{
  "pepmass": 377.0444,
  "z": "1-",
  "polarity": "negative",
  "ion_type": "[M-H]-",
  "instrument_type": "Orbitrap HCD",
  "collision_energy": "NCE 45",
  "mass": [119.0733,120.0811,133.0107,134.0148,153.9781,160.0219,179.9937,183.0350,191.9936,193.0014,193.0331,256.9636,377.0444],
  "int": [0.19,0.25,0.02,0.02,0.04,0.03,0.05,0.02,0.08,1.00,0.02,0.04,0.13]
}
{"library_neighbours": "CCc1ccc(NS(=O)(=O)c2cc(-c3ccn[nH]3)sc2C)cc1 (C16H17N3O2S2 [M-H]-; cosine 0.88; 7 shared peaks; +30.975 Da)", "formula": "C17H18N2O2S3", "rdbe": "10", "name": "N-(3,5-dimethylphenyl)-2-methyl-5-(4-methyl-1,3-thiazol-2-yl)thiophene-3-sulfonamide", "smiles": "Cc1cc(C)cc(NS(=O)(=O)c2cc(-c3nc(C)cs3)sc2C)c1"}
